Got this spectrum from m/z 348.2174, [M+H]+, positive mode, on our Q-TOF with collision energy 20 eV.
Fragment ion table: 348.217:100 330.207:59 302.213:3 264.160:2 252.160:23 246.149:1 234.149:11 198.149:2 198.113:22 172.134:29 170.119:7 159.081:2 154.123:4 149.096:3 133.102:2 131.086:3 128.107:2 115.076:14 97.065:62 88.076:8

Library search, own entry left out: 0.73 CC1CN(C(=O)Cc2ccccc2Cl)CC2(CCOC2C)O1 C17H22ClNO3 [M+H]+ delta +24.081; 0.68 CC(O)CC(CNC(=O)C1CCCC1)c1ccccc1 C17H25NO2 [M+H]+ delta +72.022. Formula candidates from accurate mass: C20H29NO4 (+1.3 ppm), C18H31F2NOS (+2.0 ppm), C15H30ClN5O2 (+3.8 ppm); 21 CHNOPSFCl formulas within 10 ppm. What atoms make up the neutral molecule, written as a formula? C20H29NO4. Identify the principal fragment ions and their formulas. 330.207 C20H28NO3+, 252.160 C14H22NO3+, 234.149 C14H20NO2+, 198.113 C10H16NO3+, 172.134 C9H18NO2+, 115.076 C6H11O2+, 97.065 C6H9O+, 88.076 C4H10NO+. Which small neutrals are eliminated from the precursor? H2O (water) to 330.207. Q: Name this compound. 1-{1,7-dimethyl-2,6-dioxa-9-azaspiro[4.5]decan-9-yl}-2-hydroxy-3-(4-methylphenyl)butan-1-one. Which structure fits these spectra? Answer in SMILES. Cc1ccc(C(C)C(O)C(=O)N2CC(C)OC3(CCOC3C)C2)cc1.
